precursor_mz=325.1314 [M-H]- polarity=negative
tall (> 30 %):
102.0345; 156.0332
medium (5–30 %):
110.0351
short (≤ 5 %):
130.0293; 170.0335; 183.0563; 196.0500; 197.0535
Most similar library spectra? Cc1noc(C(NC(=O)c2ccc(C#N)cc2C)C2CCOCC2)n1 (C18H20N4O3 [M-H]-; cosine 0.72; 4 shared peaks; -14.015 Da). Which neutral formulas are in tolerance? C10H18N10OS (+0.3 ppm), C17H18N4O3 (+2.4 ppm), C17H18F4N2 (-5.9 ppm), C13H24ClFN2O4 (-6.7 ppm), C14H28ClO4P (-8.3 ppm); 46 CHNOPSFCl formulas within 10 ppm. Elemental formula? C17H18N4O3. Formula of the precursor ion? C17H17N4O3-. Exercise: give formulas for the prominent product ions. 156.0332 C9H4N2O-; 110.0351 C4H4N3O-; 102.0345 C7H4N-. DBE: 11. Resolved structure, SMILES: Cc1noc(C(NC(=O)c2cccc(C#N)c2)C2CCOCC2)n1. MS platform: Bruker timsTOF Pro 2. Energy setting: 60 eV. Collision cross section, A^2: 183.9.
